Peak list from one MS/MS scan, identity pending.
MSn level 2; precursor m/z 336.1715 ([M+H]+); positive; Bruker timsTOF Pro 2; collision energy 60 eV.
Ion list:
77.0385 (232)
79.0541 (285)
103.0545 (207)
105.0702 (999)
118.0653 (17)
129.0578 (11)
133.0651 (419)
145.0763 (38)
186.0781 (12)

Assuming [M+H]+, what neutral mass results? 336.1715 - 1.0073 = 335.1642 Da.
Formula: C20H21N3O2, +2.5 ppm, RDBE 12 (one of 37 candidates at 10 ppm).
Candidate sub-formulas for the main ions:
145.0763 C9H9N2+, loss of C11H13NO2
133.0651 C9H9O+, loss of C11H13N3O
105.0702 C8H9+, loss of C12H13N3O2
103.0545 C8H7+, loss of C12H15N3O2
77.0385 C6H5+, loss of C14H17N3O2; phenyl
Best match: CNC(=O)Cn1ccc2ccc(NC(=O)c3ccc(C)cc3C)cc21 [C20H21N3O2]
